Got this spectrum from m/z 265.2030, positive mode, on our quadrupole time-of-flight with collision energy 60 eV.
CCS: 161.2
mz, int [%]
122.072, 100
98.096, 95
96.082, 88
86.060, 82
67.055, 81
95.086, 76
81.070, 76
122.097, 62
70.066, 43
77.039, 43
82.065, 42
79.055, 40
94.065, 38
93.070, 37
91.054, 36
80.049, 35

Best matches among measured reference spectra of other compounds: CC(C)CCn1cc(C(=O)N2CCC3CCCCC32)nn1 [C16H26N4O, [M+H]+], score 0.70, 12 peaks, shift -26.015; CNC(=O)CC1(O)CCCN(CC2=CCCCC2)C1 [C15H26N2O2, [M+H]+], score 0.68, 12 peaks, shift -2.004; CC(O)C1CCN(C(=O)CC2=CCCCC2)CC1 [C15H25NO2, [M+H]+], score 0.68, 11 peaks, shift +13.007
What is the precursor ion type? [M+H]+
Formula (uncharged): C14H24N4O
SMILES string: CC1(C)CCC(CN2CCC(n3cncn3)CC2)O1
